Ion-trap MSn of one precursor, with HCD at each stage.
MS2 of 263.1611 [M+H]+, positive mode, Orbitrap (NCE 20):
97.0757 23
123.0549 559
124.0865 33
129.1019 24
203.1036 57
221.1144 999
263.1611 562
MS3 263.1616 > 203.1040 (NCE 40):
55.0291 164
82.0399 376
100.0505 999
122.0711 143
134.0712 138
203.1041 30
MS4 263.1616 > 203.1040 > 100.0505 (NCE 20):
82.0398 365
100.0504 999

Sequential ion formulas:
C12H19N6O+ -(C3H8O)-> C9H11N6+
Which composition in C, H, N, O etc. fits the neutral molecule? C12H18N6O
Putative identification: 1,3-dimethyl-N-{[4-(propan-2-yl)-4H-1,2,4-triazol-3-yl]methyl}-1H-pyrazole-5-carboxamide
Which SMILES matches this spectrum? Cc1cc(C(=O)NCc2nncn2C(C)C)n(C)n1
